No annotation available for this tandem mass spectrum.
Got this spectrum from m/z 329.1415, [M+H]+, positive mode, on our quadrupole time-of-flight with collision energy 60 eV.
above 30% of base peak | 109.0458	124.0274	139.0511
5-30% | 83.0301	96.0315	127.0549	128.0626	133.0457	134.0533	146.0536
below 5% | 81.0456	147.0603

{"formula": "C17H17FN4O2", "groups": "methoxy, benzene ring, pyrazole, aryl fluoride", "smiles": "COc1cc(-c2nc(C3(c4cc(F)ccc4C)CC3)no2)nn1C"}
